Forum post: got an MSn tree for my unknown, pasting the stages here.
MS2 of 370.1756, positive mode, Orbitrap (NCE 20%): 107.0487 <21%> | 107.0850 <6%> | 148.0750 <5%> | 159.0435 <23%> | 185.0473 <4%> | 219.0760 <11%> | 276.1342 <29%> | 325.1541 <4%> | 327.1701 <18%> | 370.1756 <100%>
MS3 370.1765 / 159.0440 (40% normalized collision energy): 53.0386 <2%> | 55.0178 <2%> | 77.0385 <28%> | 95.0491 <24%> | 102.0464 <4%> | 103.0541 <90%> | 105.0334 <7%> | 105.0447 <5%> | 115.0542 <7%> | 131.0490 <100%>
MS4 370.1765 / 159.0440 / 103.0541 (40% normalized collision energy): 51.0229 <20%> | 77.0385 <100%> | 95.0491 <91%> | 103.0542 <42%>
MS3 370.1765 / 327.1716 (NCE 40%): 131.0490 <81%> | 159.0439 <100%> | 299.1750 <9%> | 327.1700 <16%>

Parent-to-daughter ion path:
C20H24N3O4+, minus C10H17N3O2 gives C10H7O2+, minus C2O2 gives C8H7+
C20H24N3O4+, minus CHNO gives C19H23N2O3+
{"adduct": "[M+H]+", "formula": "C20H23N3O4", "smiles": "N#CC1(CCCN2C(=O)NC3(CCOc4ccccc43)C2=O)CCOCC1"}
